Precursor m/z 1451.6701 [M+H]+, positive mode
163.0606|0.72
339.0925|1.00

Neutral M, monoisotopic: 1450.6616
Write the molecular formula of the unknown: C68H106O33
What's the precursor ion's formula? C68H107O33+
Main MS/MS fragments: 163.0606 C6H11O5+
Q: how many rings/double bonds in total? 16
Chemical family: Lipids and lipid-like molecules > Prenol lipids > Terpene glycosides
Structure, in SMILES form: CC=C(C)C(=O)OC1C(OC(C)=O)C23C(O)OC4(CCC5C6(C)CCC(OC7OC(C(=O)O)C(O)C(OC8OC(CO)C(O)C(O)C8OC8OC(C)C(O)C(O)C8OC8OCC(O)C(O)C8O)C7OC7OC(CO)C(O)C(O)C7O)C(C)(C)C6CCC5(C)C4(C)CC2OC(C)=O)C3CC1(C)C
Instrument: Orbitrap ID-X
Which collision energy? NCE 15
